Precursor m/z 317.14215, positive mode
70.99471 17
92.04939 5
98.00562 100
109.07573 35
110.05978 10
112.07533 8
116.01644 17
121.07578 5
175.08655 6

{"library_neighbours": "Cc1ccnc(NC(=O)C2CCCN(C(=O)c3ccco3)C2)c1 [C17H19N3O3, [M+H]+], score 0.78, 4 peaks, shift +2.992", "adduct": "[M+H]+", "formula": "C16H20N4OS", "precursor_ion": "C16H21N4OS+", "fragments": "175.08655 C10H11N2O+, 112.07533 C6H10NO+, 110.05978 C6H8NO+, 109.07573 C6H9N2+, 98.00562 C4H4NS+", "smiles": "Cc1cccc(NC(=O)C2CCCN(Cc3cscn3)C2)n1", "instrument": "Orbitrap ID-X", "collision_energy": "NCE 60%"}
